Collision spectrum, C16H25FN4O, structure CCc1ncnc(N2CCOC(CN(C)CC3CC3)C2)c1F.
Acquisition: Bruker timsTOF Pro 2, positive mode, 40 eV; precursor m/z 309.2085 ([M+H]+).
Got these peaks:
strong (>30%): 224.1198 168.0940
medium (5-30%): 309.2094 255.1625 212.1199 182.1089 180.0932 154.0791 153.0713 98.0968
weak (<5%): 141.0837 70.0655
Collision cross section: 170.1
